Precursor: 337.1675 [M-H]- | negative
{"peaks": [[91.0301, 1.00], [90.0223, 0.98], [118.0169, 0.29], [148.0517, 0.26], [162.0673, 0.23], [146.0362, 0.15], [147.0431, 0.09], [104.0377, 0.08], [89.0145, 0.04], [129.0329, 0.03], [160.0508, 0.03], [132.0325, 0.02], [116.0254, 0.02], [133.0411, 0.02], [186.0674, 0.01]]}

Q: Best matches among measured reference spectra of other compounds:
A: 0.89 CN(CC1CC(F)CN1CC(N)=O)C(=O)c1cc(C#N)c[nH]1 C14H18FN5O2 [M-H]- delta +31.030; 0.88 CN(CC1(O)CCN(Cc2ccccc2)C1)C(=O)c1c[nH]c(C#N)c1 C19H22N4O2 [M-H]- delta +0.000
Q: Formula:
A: C19H22N4O2
Q: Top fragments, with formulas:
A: 162.0673 C8H8N3O-, 148.0517 C7H6N3O-, 146.0362 C7H4N3O-, 118.0169 C6H2N2O-, 104.0377 C6H4N2-, 91.0301 C5H3N2-, 90.0223 C5H2N2-, 89.0145 C5HN2-
Q: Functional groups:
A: amide; alcohol; tertiary amine; nitrile; benzene ring; pyrrolidine
Q: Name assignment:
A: N-[(1-benzyl-3-hydroxypyrrolidin-3-yl)methyl]-4-cyano-N-methyl-1H-pyrrole-2-carboxamide
Q: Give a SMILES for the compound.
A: CN(CC1(O)CCN(Cc2ccccc2)C1)C(=O)c1cc(C#N)c[nH]1
Q: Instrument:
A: Bruker timsTOF Pro 2
Q: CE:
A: 60 eV
Q: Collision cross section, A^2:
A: 188.4
